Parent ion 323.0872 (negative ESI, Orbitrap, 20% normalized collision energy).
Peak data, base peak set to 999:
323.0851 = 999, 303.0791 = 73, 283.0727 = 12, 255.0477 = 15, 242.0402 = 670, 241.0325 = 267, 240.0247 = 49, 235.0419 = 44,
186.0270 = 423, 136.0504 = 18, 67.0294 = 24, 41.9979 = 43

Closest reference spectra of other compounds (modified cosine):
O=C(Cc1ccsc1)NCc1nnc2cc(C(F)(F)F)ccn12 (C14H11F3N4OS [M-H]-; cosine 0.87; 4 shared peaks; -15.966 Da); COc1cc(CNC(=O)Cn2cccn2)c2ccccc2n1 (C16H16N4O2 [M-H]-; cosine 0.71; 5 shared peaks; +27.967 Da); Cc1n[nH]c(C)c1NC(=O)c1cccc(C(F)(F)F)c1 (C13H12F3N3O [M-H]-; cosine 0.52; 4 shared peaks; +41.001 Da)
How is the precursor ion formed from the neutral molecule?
[M-H]-
Candidate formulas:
C13H11F3N6O (-0.5 ppm), C12H22Cl2N4S (+0.8 ppm), C16H21O3PS (-1.3 ppm), C12H18F2N2O4S (-3.3 ppm), C9H20Cl2F2N4O2 (+4.1 ppm); 37 CHNOPSFCl formulas within 5 ppm
Provide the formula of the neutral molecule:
C13H11F3N6O
For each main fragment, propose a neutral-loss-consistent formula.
41.9979 CNO-
From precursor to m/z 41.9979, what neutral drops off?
C12H10F3N5
Give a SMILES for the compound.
C(NC(=O)Cn1ccnc1)c1nnc2cc(C(F)(F)F)ccn12
